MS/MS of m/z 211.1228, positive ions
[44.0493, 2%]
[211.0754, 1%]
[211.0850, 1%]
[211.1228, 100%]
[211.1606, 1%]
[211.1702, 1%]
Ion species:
[M+H]+
Based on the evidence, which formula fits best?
C14H14N2
Proposed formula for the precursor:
C14H15N2+
What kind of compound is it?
Naphthalenes
Functional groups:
benzene ring
SMILES:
c1ccc(CC2=NCCN2)c2ccccc12
What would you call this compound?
naphazoline
Instrument:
Orbitrap ID-X
CE:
20% (normalized)
